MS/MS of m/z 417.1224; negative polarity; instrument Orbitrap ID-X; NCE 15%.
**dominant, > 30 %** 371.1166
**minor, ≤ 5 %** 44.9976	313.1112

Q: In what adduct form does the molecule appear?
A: [M+HCOO]-
Q: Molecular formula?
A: C20H21ClN2O3
Q: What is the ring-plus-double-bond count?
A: 11
Q: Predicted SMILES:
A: O(CC(=O)Nc1ccc(C)c(N2CCCCC2=O)c1)c1ccc(Cl)cc1
